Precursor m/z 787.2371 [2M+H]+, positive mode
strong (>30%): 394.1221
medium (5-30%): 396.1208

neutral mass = 393.1147
formula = C21H19N3O3S
fragments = 394.1221 C21H20N3O3S+
instrument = Bruker timsTOF Pro 2
collision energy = 40 eV
ccs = 273.8
